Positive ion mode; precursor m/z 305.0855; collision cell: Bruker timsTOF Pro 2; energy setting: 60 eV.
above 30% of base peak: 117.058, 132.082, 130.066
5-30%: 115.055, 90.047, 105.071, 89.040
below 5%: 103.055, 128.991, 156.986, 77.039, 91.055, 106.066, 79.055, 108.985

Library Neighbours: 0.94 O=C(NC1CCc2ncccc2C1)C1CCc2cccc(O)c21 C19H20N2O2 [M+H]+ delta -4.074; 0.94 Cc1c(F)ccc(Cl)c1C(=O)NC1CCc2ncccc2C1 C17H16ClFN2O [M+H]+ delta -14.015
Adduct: [M+H]+
Formula: C16H14ClFN2O
Smiles: O=C(NC1CCc2ncccc2C1)c1cc(F)ccc1Cl
